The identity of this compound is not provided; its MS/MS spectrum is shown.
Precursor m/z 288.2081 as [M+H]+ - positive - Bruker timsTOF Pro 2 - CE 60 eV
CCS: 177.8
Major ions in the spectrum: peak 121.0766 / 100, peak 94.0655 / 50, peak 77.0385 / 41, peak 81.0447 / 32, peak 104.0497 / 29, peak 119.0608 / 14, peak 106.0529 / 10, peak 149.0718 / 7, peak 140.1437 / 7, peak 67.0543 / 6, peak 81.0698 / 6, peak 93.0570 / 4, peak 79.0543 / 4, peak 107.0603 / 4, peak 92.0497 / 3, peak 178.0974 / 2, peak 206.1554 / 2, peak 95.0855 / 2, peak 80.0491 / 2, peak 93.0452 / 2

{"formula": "C17H25N3O", "smiles": "O=C(C1CCn2cncc2C1)N1CCC(C2CCCC2)C1", "name": "3-cyclopentyl-1-{5H,6H,7H,8H-imidazo[1,5-a]pyridine-7-carbonyl}pyrrolidine"}
